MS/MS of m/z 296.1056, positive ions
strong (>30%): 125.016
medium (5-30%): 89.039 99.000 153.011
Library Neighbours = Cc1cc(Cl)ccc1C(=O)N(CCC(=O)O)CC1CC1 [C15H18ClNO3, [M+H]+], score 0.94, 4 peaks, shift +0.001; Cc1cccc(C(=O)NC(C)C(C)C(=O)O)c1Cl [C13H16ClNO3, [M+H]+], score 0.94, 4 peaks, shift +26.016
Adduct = [M+H]+
Formula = C15H18ClNO3
Diagnostic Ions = 125.016 = chlorobenzyl
Smiles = Cc1cccc(C(=O)N(CCC(=O)O)CC2CC2)c1Cl
Instrument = Bruker timsTOF Pro 2
Collision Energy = 60 eV
Ccs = 163.2
